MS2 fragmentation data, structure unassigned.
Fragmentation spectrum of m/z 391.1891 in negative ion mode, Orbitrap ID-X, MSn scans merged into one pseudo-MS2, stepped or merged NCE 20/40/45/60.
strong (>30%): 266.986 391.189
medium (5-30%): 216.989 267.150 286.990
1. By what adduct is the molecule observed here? [M-H]-
2. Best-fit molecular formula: C21H24N6O2
3. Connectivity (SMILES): c1(-n2c(C)c[nH]c2=O)ccc(C(=O)NC2CCCN(c3ccc(C)nn3)C2)cc1
